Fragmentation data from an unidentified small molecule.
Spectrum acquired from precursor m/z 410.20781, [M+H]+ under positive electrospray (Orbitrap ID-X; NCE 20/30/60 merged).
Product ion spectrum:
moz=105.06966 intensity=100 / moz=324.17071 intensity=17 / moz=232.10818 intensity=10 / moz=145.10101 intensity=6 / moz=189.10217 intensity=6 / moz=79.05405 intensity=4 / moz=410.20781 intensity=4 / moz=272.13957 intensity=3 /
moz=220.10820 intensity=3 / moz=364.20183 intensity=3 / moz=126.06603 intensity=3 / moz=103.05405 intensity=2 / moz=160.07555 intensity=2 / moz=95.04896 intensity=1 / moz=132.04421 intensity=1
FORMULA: C23H27N3O4
GROUPS: carboxylic acid, benzene ring
SMILES: Cc1ccc(Cn2nc(CCCc3ccc(OC(C)(C)C(=O)O)cc3)[nH]c2=O)cc1
